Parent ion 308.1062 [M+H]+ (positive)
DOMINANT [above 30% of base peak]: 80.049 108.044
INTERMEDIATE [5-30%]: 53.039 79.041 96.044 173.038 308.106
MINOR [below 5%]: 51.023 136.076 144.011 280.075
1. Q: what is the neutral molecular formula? C14H17N3O3S
2. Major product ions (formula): 173.038 C6H9N2O2S+, 136.076 C8H10NO+, 108.044 C6H6NO+, 96.044 C5H6NO+, 80.049 C5H6N+, 79.041 C5H5N+
3. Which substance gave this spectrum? N-[(2-ETHOXYPYRIDIN-3-YL)METHYL]-N-METHYLPYRIDINE-3-SULFONAMIDE
4. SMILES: c1(CN(C)S(=O)(=O)c2cccnc2)cccnc1OCC
5. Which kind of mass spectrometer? Orbitrap ID-X, MSn scans merged into one pseudo-MS2
6. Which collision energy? NCE 20/30/40/60 merged
